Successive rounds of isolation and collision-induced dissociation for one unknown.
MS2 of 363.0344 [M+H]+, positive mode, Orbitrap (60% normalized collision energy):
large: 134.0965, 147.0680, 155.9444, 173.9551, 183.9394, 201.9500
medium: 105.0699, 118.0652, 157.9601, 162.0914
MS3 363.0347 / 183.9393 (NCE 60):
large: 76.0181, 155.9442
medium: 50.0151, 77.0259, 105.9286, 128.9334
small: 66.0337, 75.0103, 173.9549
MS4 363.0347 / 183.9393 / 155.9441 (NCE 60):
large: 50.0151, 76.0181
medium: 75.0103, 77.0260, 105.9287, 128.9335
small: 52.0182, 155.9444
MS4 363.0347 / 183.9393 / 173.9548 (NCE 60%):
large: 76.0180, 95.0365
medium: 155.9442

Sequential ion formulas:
C16H16BrN2O3+, minus C10H13NO2 gives C6H3BrNO+, minus CO gives C5H3BrN+
- Composition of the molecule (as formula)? C16H15BrN2O3
- In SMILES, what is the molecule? Brc1cncc(C(=O)OCC(=O)N(C)c2cccc(C)c2)c1
- Identified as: [methyl(3-methylphenyl)carbamoyl]methyl 5-bromopyridine-3-carboxylate
